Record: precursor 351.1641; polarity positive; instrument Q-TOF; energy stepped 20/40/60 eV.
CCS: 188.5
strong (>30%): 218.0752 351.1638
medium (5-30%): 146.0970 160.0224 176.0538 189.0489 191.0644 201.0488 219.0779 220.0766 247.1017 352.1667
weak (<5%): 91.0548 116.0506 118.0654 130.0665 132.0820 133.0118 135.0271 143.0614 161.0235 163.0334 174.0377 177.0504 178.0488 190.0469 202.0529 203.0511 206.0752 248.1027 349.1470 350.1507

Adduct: [M+H]+
Formula: C20H22N4S
Smiles: Nc1nc(CN2CCc3ccccc3C2)nc2sc3c(c12)CCCC3
